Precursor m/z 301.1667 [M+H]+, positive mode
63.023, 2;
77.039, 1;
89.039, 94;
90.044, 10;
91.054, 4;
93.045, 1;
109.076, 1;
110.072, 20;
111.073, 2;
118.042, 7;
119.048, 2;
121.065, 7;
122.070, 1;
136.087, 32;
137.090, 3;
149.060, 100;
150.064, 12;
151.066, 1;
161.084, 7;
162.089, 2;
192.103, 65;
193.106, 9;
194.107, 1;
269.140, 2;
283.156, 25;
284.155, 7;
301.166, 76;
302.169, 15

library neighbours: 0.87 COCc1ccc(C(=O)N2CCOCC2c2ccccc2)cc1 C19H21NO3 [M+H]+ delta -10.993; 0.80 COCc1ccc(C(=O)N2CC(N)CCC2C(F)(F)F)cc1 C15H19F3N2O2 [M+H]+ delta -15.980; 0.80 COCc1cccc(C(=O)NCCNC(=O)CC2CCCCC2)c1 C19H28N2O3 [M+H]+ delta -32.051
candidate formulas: C16H20N4O2 (+2.7 ppm), C11H21ClN8 (+5.5 ppm), C12H26ClFN2O3 (-7.2 ppm); 25 CHNOPSFCl formulas within 10 ppm
formula: C16H20N4O2
neutral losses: H2O (water) to 283.156
smiles: COCc1ccc(C(=O)NCCNc2ccc(C)nn2)cc1
instrument: Bruker timsTOF Pro 2
collision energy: stepped 20/40/60 eV
ccs: 178.0
